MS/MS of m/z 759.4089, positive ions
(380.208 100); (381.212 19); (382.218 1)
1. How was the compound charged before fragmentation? [2M+H]+
2. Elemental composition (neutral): C21H25N5O2
3. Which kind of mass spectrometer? Bruker timsTOF Pro 2
4. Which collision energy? 20 eV
5. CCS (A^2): 283.0
